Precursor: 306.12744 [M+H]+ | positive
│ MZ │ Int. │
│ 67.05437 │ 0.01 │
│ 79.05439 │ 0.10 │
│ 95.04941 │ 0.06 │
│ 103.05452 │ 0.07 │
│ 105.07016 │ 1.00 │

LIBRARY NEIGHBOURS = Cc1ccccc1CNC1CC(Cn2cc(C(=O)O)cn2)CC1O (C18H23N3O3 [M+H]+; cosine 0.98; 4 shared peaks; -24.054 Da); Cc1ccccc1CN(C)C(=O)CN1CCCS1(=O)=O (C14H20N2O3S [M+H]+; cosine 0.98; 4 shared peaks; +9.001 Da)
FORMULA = C15H19N3O2S
FRAGMENTS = 105.07016 C8H9+, 103.05452 C8H7+, 79.05439 C6H7+
SMILES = n1(CC2CCCO2)c(SCc2ccccc2C)n[nH]c1=O
INSTRUMENT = Orbitrap ID-X
COLLISION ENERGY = NCE 60%
